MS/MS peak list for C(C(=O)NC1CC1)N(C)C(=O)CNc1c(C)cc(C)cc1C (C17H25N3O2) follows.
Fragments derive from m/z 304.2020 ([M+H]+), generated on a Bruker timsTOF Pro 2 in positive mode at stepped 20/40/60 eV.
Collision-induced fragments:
72.045 (3, C3H6NO+), 77.039 (3, C6H5+), 91.055 (13), 100.040 (11, C4H6NO2+), 103.055 (3, C8H7+), 104.062 (3, C8H8+), 105.070 (3, C8H9+), 117.071 (4, C9H9+), 119.086 (24, C9H11+), 121.099 (2), 129.103 (52, C6H13N2O+), 135.104 (3, C9H13N+), 148.113 (100, C10H14N+), 169.098 (5, C8H13N2O2+), 247.144 (4, C14H19N2O2+), 304.202 (10, C17H26N3O2+)
Ion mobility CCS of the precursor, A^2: 174.2
